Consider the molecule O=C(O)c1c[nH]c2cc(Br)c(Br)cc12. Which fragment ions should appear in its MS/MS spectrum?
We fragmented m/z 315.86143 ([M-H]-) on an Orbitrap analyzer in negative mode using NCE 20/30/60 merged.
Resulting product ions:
x: [78.91855, 271.87121, 315.86056]
RelativeIntensity: [100, 77, 56]
assignment: ["Br-", "C8H4Br2N-", "C9H4Br2NO2-"]
